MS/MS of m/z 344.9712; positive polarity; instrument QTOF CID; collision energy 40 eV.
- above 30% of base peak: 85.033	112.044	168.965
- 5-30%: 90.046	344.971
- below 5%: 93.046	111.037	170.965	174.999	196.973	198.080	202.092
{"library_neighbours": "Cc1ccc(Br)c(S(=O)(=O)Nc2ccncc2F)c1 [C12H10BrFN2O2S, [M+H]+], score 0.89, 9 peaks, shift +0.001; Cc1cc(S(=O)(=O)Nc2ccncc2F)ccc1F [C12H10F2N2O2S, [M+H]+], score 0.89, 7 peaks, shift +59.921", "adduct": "[M+H]+", "neutral_mass": "343.9630", "formula": "C12H10BrFN2O2S", "precursor_ion": "C12H11BrFN2O2S+", "smiles": "Cc1cc(Br)cc(S(=O)(=O)Nc2ccncc2F)c1"}
